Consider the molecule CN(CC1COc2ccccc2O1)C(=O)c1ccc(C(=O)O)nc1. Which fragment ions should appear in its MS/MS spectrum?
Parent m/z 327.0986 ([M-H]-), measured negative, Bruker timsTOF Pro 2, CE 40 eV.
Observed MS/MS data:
strong (>30%): 108.0220 [C6H4O2-] 109.0298 [C6H5O2-]
medium (5-30%): 78.0349 [C5H4N-] 135.0539
